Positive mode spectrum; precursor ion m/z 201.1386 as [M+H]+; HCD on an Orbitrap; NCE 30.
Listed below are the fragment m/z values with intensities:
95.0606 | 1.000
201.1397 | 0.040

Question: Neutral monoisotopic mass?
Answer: 200.1313
Question: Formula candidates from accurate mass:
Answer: C13H16N2 (-0.1 ppm)
Question: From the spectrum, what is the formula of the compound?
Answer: C13H16N2
Question: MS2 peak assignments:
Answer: 95.0606 C5H7N2+
Question: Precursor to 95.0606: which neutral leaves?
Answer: C8H10
Question: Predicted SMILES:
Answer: c1ncc(C(C)c2cccc(C)c2C)[nH]1
